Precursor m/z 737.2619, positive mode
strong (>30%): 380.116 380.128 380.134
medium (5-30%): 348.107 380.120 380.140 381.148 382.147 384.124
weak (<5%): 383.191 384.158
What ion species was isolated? [2M+Na]+
So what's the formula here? C20H20FNO4
Which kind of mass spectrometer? Bruker timsTOF Pro 2
CE: stepped 20/40/60 eV
Collision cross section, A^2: 280.2
